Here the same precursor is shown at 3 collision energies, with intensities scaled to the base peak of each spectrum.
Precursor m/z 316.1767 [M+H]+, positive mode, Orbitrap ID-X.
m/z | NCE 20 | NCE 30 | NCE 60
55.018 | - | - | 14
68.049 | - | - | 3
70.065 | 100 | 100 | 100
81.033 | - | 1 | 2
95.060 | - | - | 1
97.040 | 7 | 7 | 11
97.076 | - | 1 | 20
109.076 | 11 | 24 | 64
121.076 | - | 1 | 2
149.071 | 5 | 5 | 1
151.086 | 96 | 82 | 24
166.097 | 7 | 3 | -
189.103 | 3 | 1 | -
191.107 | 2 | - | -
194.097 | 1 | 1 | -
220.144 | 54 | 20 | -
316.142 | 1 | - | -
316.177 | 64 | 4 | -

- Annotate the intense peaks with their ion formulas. 220.144 C12H18N3O+; 151.086 C8H11N2O+; 109.076 C6H9N2+; 97.076 C5H9N2+; 97.040 C4H5N2O+; 70.065 C4H8N+; 55.018 C3H3O+
- Composition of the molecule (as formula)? C16H21N5O2
- Elucidated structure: Cc1n[nH]c(C)c1CCC(=O)N1CCC(Oc2cccnn2)C1
